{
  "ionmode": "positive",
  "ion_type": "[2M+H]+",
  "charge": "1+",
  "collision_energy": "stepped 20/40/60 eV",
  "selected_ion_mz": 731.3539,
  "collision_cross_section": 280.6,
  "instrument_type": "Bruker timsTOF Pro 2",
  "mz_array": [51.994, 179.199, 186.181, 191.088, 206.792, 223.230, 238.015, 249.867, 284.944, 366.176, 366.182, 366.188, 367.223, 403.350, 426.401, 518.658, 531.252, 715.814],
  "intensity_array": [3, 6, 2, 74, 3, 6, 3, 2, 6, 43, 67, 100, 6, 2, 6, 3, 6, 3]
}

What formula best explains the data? C21H23N3O3. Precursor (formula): C42H47N6O6+. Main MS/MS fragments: 366.182 C21H24N3O3+. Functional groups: amide, lactam, primary amine, benzene ring, morpholine. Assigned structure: NC1CCc2cc(C(=O)N3CCOC(c4ccccc4)C3)ccc2NC1=O.
